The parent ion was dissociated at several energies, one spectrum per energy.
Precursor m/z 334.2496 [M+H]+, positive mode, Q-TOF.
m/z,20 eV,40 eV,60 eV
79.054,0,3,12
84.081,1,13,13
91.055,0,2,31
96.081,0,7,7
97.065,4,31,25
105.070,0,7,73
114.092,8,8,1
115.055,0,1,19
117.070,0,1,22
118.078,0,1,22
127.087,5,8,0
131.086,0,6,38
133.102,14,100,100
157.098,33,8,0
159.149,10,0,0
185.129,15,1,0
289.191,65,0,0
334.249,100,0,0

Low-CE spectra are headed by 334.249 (C19H32N3O2+); high-CE spectra are headed by 133.102 (C10H13+).
Which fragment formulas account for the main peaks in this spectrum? 289.191 C17H25N2O2+, 185.129 C9H17N2O2+, 157.098 C7H13N2O2+, 133.102 C10H13+, 131.086 C10H11+, 118.078 C9H10+, 117.070 C9H9+, 115.055 C9H7+. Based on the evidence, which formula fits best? C19H31N3O2. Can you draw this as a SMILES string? Cc1ccc(C)c(C(C)NC(=O)NCC2(N(C)C)CCOCC2)c1.
